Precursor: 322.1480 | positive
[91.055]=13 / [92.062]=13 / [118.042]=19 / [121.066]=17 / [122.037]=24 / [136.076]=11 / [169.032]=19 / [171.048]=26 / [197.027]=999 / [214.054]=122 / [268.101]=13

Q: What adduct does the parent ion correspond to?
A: [M+H]+
Q: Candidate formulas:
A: C7H19ClF3N9 (+1.0 ppm), C17H23NO3S (+2.7 ppm), C13H23NO8 (-5.1 ppm), C14H27NO3S2 (-7.8 ppm), C14H19N5O4 (-9.3 ppm); 31 CHNOPSFCl formulas within 10 ppm
Q: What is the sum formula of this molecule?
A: C17H23NO3S
Q: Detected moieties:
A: amide; sulfone; benzene ring
Q: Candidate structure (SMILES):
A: Cc1ccc(C(=O)N(C2CCC2)C2CCC2)cc1S(C)(=O)=O
Q: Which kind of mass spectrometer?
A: Bruker timsTOF Pro 2
Q: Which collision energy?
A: 40 eV
Q: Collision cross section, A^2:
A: 177.3
